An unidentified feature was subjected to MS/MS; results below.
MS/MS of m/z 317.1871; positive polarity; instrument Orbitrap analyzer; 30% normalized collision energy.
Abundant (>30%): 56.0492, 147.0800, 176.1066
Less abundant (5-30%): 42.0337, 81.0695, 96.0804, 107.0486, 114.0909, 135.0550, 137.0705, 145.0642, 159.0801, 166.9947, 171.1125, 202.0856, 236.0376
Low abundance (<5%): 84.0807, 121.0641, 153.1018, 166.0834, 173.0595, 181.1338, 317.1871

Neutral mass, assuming [M+H]+: 317.1871 - 1.0073 = 316.1798 Da.
Tolerance 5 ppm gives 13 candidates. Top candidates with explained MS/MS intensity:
C11H24N8OS +1.4 ppm, 91%
C18H24N2O3 +3.6 ppm, 96%
C8H22F2N8O3 +4.8 ppm, 74%
The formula C18H24N2O3 best accounts for the observed fragments, at +3.6 ppm and RDBE 8.
Sub-formulas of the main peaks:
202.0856 C12H12NO2+, loss of C6H13NO
176.1066 C11H14NO+, loss of C7H11NO2
171.1125 C8H15N2O2+, loss of C10H10O
159.0801 C11H11O+, loss of C7H14N2O2
147.0800 C10H11O+, loss of C8H14N2O2
114.0909 C6H12NO+, loss of C12H13NO2
96.0804 C6H10N+, loss of C12H15NO3
56.0492 C3H6N+, loss of C15H19NO3
42.0337 C2H4N+, loss of C16H21NO3
Fragment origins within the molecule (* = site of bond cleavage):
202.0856 *C(=O)N1CC=C(c2ccc(O)cc2)CC1
176.1066 *N1CC=C(c2ccc(O)cc2)CC1
159.0801 *CC=C(CC*)c1ccc(O)cc1
114.0909 *NC1CCC(O)CC1
So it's O=C(NC1CCC(O)CC1)N1CC=C(c2ccc(O)cc2)CC1, which fits C18H24N2O3.
